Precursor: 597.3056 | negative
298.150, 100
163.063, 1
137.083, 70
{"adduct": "[2M-H]-", "formula": "C13H19F2N5O", "fragments": "137.083 C6H9N4-", "groups": "urea", "smiles": "[nH]1nc(C2CC2)nc1CNC(=O)NC1CCC(F)(F)CC1", "instrument": "Bruker timsTOF Pro 2", "collision_energy": "20/40/60 eV combined", "ccs": "234.7"}
